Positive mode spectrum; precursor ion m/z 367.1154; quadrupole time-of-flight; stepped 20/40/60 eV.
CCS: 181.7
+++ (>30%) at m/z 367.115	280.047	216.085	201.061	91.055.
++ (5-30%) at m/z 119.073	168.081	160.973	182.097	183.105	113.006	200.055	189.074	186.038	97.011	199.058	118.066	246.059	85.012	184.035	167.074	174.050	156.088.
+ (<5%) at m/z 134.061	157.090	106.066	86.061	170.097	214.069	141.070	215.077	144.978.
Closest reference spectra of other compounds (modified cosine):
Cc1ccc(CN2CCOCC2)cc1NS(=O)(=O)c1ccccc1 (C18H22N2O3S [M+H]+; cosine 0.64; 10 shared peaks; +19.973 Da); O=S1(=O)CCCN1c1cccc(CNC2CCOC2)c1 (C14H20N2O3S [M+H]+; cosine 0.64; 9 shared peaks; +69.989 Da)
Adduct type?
[M+H]+
Candidate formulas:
C22H19FO2S (-2.3 ppm), C11H21F3N2O6S (+2.4 ppm), C17H22N2O3S2 (+2.6 ppm), C22H16F2O3 (+3.7 ppm), C21H18O6 (-6.0 ppm); 128 CHNOPSFCl formulas within 10 ppm
Which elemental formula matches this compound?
C17H22N2O3S2
Which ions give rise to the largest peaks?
280.047 C13H14NO2S2+; 160.973 C5H5O2S2+; 157.090 C11H11N+; 119.073 C8H9N+; 118.066 C8H8N+; 97.011 C5H5S+; 91.055 C7H7+; 85.012 C4H5S+
Neutral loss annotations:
C4H9NO (morpholine) to 280.047
Diagnostic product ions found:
91.055 = benzyl/tropylium
rdbe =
8
Moieties:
tertiary amine, aniline nitrogen, sulfonamide, benzene ring, morpholine, thiophene
Molecule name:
5-methyl-N-{2-methyl-5-[(morpholin-4-yl)methyl]phenyl}thiophene-2-sulfonamide
Best-matching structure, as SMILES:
O1CCN(Cc2ccc(C)c(NS(=O)(=O)c3ccc(C)s3)c2)CC1
